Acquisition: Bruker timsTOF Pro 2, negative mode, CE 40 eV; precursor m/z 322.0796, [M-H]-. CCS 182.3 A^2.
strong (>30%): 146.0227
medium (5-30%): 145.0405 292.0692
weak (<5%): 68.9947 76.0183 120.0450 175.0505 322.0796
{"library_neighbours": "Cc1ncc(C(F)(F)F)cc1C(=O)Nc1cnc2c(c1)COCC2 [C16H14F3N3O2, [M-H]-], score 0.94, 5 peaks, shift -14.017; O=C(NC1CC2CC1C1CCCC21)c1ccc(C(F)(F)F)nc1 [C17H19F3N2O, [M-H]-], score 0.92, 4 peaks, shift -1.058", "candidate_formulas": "C12H13N5O6 (+0.9 ppm), C15H12F3N3O2 (-4.0 ppm), C12H16ClF2N3O3 (+6.3 ppm); 70 CHNOPSFCl formulas within 10 ppm", "formula": "C15H12F3N3O2", "neutral_losses": "CH2O (formaldehyde) to 292.0692", "smiles": "O=C(Nc1cnc2c(c1)COCC2)c1ccc(C(F)(F)F)nc1", "name": "N-{5H,7H,8H-pyrano[4,3-b]pyridin-3-yl}-6-(trifluoromethyl)pyridine-3-carboxamide"}
